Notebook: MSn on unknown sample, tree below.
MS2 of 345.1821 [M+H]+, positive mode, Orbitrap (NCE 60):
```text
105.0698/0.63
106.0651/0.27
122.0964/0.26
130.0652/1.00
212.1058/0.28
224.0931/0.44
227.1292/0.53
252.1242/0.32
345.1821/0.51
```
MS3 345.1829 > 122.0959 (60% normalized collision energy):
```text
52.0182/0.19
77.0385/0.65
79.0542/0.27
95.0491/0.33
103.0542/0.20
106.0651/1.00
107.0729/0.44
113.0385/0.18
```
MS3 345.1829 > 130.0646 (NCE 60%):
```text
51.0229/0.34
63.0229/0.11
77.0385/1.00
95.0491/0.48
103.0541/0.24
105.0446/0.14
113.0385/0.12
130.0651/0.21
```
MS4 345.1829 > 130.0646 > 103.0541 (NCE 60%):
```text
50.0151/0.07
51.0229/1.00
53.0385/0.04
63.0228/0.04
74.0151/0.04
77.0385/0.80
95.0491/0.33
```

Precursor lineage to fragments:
C20H21N6+ -(C12H9N5)-> C8H12N+
Q: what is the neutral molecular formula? C20H20N6
Can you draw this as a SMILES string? N(c1ccccc1)c1nc(Nc2ccc(C)cc2C)c2cnn(C)c2n1
